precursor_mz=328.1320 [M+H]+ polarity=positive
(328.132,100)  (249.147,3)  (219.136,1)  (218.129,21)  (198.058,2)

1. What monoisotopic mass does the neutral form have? 327.1253
2. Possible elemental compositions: C9H19ClF5N5 (-0.6 ppm), C12H23F2N3OS2 (-1.0 ppm), C14H21N3O4S (-1.7 ppm), C16H22ClNO4 (+3.0 ppm), C14H18F5NO2 (-3.2 ppm); 23 CHNOPSFCl formulas within 5 ppm
3. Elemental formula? C14H21N3O4S
4. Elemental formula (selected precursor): C14H22N3O4S+
5. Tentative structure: CN(c1cccc(CNC(=O)NC2(C)COC2)c1)S(C)(=O)=O
6. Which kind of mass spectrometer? Orbitrap ID-X
7. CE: NCE 20%
